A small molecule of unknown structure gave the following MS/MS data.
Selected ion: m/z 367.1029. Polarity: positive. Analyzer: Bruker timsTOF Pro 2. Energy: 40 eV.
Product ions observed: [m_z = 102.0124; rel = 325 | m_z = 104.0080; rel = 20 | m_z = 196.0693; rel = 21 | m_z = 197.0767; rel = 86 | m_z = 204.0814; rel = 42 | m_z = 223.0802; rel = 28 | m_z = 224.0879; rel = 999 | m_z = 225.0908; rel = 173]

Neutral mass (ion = [M+H]+): 367.1029 - 1.0073 = 366.0956 Da.
140 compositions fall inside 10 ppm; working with C19H15FN4OS (+1.5 ppm; RDBE 14).
Peak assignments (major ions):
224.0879 C15H11FN+, loss of C4H5N3OS
102.0124 C2H4N3S+, loss of C17H12FNO
Fragment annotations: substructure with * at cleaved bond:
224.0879 *Cc1c(-c2ccccc2)[nH]c2ccc(F)cc12
102.0124 *Nc1nncs1
Pretty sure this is 3-(5-fluoro-2-phenyl-1H-indol-3-yl)-N-(1,3,4-thiadiazol-2-yl)propanamide, C19H15FN4OS, SMILES O=C(CCc1c(-c2ccccc2)[nH]c2ccc(F)cc12)Nc1nncs1.
